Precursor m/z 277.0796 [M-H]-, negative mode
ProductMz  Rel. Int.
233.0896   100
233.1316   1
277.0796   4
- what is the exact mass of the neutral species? 278.0878
- Neutral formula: C11H13F3N2O3
- Report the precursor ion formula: C11H12F3N2O3-
- Peak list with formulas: 233.0896 C10H12F3N2O-
- Neutral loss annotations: CO2 (carbon dioxide) to 233.0896
- Which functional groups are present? carboxylic acid; piperidine; trifluoromethyl
- Propose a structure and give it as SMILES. CC1CCCN(c2nc(C(F)(F)F)c(C(=O)O)o2)C1
- MS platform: Orbitrap ID-X
- CE: NCE 15%
